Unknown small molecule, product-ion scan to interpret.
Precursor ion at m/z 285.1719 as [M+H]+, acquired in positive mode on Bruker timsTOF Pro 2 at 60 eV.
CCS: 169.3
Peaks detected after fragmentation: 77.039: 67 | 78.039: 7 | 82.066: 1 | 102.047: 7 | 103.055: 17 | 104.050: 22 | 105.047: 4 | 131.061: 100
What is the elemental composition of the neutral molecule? C16H20N4O
Proper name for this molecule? 9-{[(1H-indazol-6-yl)methyl]amino}-5-azaspiro[3.5]nonan-6-one
Enter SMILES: O=C1CCC(NCc2ccc3cn[nH]c3c2)C2(CCC2)N1
